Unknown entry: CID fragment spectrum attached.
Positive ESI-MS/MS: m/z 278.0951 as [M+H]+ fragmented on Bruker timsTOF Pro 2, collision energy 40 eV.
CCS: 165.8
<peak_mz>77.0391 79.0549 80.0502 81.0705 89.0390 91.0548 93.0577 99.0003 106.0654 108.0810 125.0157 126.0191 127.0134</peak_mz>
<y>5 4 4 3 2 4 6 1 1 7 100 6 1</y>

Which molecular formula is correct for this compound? C15H16ClNO2. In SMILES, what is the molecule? C#CC1(O)CCN(C(=O)Cc2ccc(Cl)cc2)CC1.
